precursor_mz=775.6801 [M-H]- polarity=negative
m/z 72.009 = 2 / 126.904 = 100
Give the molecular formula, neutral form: C15H11I4NO4
Which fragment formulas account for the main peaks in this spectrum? 126.904 I-
SMILES: NC(Cc1cc(I)c(Oc2cc(I)c(O)c(I)c2)c(I)c1)C(=O)O
Proper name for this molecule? D-Thyroxine
Natural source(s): Homo sapiens
Instrument: Orbitrap ID-X
Energy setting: stepped or merged NCE 20/30/60
